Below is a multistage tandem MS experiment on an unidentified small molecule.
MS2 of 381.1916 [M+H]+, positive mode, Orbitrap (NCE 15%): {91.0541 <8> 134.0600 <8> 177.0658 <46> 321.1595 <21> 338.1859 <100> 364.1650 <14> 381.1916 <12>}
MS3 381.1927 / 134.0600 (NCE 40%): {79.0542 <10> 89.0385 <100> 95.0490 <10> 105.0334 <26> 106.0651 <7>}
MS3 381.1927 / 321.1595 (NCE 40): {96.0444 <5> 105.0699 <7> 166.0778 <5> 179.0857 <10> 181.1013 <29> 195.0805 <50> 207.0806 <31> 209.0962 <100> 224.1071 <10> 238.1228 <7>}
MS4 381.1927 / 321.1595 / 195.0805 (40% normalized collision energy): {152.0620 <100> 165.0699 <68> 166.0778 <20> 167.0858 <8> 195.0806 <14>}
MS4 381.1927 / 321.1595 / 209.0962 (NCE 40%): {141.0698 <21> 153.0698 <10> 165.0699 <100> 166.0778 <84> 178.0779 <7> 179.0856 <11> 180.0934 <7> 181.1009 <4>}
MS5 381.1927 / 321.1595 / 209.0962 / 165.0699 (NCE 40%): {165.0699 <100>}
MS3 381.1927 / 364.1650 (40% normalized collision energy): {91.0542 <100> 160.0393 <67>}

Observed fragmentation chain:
C21H25N4O3+, minus C13H17N3O2 gives C8H8NO+
C21H25N4O3+, minus CH4N2O gives C20H21N2O2+
C21H25N4O3+, minus H3N gives C21H22N3O3+
Predicted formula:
C21H24N4O3
Predicted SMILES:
C1(=O)CC(CNC(=O)c2ccc(CNC(N)=O)cc2)CN1Cc1ccccc1
